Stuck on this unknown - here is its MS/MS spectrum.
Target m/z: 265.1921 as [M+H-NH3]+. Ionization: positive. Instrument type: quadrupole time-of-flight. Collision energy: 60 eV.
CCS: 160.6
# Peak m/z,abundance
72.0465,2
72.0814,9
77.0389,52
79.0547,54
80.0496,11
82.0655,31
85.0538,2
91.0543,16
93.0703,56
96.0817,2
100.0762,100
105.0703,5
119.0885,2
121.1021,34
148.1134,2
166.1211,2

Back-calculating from [M+H-NH3]+, 265.1921 + 16.0193 yields a neutral mass of 281.2114 Da.
6 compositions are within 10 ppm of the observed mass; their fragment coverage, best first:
C15H27N3O2 +3.7 ppm, 98%
C8H24FN9O +9.2 ppm, 48%
C8H27N9S +1.3 ppm, 38%
Fragments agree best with C15H27N3O2, which has 4 rings plus double bonds and a +3.7 ppm error.
Given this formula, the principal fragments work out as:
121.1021 C9H13+, loss of C6H12N2O2
100.0762 C5H10NO+, loss of C10H15NO
93.0703 C7H9+, loss of C8H16N2O2
91.0543 C7H7+, loss of C8H18N2O2
82.0655 C5H8N+, loss of C10H17NO2
80.0496 C5H6N+, loss of C10H19NO2
79.0547 C6H7+, loss of C9H18N2O2
77.0389 C6H5+, loss of C9H20N2O2
72.0814 C4H10N+, loss of C11H15NO2
Substructures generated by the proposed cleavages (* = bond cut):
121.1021 *C1CC2CCCC(C1)C2*
100.0762 *C1NCCOC1C
Spectrum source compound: C1(C)OCCNC1C(=O)NC1C2CCCC1CC(N)C2, C15H27N3O2.
